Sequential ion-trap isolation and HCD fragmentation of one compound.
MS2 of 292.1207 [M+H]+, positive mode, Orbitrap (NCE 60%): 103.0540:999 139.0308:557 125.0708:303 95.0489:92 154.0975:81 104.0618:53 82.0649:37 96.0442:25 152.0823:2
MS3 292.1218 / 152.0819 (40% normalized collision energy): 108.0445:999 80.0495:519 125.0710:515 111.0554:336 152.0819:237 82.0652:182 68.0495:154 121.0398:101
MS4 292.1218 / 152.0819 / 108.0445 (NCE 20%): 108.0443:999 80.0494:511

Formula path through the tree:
C15H19ClN3O+, minus C8H9Cl gives C7H10N3O+, minus CH4N2 gives C6H6NO+
Write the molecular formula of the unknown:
C15H18ClN3O
Propose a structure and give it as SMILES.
Cn1[nH]c(=O)c2c1CN(C(C)c1ccc(Cl)cc1)CC2
